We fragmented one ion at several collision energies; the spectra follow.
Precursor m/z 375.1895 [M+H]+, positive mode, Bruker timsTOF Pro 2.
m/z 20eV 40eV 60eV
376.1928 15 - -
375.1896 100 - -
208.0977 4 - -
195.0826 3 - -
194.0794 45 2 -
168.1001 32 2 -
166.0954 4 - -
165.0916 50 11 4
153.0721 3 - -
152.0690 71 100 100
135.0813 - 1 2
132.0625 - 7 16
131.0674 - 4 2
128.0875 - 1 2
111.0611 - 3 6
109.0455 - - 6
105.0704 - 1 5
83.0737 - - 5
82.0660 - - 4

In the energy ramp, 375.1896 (C18H26F3N2O3+) starts as the base peak and 152.0690 (C6H9F3N+) ends as it.
FORMULA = C18H25F3N2O3
SMILES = COc1ccc(CCNC(=O)N2CCC(C(F)(F)F)C2(C)C)c(OC)c1
NAME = N-[2-(2,4-dimethoxyphenyl)ethyl]-2,2-dimethyl-3-(trifluoromethyl)pyrrolidine-1-carboxamide
